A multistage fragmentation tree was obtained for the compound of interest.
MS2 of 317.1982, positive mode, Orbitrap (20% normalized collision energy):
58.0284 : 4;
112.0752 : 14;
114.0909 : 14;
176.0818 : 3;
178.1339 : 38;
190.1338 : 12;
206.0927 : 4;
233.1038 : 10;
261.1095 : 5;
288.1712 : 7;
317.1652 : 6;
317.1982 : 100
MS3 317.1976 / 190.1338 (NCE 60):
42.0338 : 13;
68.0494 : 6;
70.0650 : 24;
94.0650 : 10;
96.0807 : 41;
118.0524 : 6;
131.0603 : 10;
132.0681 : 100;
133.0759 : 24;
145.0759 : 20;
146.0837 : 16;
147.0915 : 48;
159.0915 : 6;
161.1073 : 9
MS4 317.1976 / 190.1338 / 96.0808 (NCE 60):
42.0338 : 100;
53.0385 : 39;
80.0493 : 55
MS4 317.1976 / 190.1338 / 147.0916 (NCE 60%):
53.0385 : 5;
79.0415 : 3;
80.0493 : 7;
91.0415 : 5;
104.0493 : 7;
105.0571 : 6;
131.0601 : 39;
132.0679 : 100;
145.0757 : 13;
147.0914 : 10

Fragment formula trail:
C17H25N4O2+, minus C6H9NO2 gives C11H16N3+, minus C5H6N2 gives C6H10N+
C17H25N4O2+, minus C6H9NO2 gives C11H16N3+, minus C2H5N gives C9H11N2+
adduct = [M+H]+
formula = C17H24N4O2
smiles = Cc1ccnc(C2CCN(C(=O)C3(C)CCC(=O)NC3)CC2)n1
